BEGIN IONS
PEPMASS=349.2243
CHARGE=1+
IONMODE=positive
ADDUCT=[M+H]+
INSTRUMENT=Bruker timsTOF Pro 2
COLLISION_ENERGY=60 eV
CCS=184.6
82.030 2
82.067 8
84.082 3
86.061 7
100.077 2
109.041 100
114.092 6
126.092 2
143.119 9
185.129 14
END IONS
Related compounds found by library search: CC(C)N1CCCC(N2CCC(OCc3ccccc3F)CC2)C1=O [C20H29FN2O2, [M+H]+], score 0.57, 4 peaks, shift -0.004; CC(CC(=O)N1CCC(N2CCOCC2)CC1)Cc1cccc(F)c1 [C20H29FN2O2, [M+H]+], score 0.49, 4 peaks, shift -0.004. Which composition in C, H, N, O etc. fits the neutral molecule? C18H28N4O3. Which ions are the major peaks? 185.129 C9H17N2O2+; 143.119 C7H15N2O+; 109.041 C5H5N2O+; 86.061 C4H8NO+; 82.067 C5H8N+. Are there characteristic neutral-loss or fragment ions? 100.077 = methylene-morpholinium, 84.082 = tetrahydropyridinium (piperidine type). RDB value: 7. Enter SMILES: C12CCN(C(=O)c3cn(C(C)(C)C)nc3C)CC1N(C(C)=O)CCO2.
